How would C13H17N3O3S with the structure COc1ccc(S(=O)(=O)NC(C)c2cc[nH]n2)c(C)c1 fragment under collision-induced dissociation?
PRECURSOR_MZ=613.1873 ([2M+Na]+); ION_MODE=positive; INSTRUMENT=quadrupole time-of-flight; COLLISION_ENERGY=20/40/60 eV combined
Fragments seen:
moz: 318.0886 | RelativeIntensity: 1.00
moz: 150.0668 | RelativeIntensity: 0.16
moz: 121.0403 | RelativeIntensity: 0.03
